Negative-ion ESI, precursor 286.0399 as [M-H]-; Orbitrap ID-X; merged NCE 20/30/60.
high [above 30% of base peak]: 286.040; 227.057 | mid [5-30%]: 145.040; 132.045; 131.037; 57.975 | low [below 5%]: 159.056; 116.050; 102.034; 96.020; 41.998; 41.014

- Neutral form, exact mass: 287.0477
- Candidate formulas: C12H9N5O2S (-1.8 ppm), C6H12Cl2FN7O (+2.6 ppm), C11H13NO6S (+2.9 ppm); 19 CHNOPSFCl formulas within 5 ppm
- what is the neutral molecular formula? C12H9N5O2S
- To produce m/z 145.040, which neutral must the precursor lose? C4H3N3OS
- Connectivity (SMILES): O=C(Cn1ncc2ccccc2c1=O)Nc1nncs1
